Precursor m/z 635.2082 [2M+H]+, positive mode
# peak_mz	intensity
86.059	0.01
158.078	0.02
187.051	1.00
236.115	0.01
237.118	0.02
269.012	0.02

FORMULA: C15H15N3O5
PRECURSOR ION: C30H31N6O10+
FRAGMENTS: 187.051 C10H7N2O2+
SMILES: Cc1nc(-c2cccc(C(=O)N3CCOCC3C(=O)O)c2)no1
NAME: 4-[3-(5-methyl-1,2,4-oxadiazol-3-yl)benzoyl]morpholine-3-carboxylic acid
INSTRUMENT: Bruker timsTOF Pro 2
COLLISION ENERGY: 60 eV
CCS: 235.5
